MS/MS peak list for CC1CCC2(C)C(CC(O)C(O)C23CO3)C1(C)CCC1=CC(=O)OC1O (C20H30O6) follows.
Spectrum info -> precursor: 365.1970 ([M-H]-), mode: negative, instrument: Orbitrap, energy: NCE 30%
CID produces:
57.034=15[C3H5O-] 247.206=20[C17H27O-] 273.185=18[C18H25O2-] 275.200=25[C18H27O2-] 288.172=28[C18H24O3-] 291.195=76[C18H27O3-] 303.195=19[C19H27O3-] 365.195=100[C20H29O6-]
